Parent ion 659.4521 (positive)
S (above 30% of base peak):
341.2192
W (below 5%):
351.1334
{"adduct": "[2M+Na]+", "neutral_mass": "318.2307", "formula": "C19H30N2O2", "precursor_ion": "C38H60N4NaO4+", "instrument": "Bruker timsTOF Pro 2", "collision_energy": "20/40/60 eV combined", "ccs": "258.5"}
